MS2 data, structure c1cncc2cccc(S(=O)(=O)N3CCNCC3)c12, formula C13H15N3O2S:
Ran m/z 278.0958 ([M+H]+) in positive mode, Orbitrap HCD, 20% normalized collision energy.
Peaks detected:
278.096;1.00|86.084;0.55|85.076;0.33|130.065;0.03|194.027;0.03|44.050;0.02
